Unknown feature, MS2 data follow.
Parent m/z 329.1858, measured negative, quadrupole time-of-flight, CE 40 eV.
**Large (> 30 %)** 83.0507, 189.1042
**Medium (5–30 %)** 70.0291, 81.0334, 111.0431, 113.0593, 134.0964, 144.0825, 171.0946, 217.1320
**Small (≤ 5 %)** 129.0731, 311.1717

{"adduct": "[M-H]-", "neutral_mass": "330.1943", "formula": "C19H26N2O3", "rdbe": "8", "smiles": "Cc1cc(C)c(N2CCC(NC(=O)C3(O)CCCC3)C2=O)c(C)c1"}
